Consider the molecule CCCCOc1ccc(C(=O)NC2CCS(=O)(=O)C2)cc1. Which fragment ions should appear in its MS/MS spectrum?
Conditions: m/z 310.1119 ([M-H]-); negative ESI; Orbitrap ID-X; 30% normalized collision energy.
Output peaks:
41.998; I=6.1
63.962; I=100.0
64.970; I=6.3
74.990; I=6.3
78.985; I=89.7
117.001; I=3.7
192.102; I=64.8
218.118; I=10.0
234.113; I=14.2
246.149; I=17.9
310.111; I=30.4
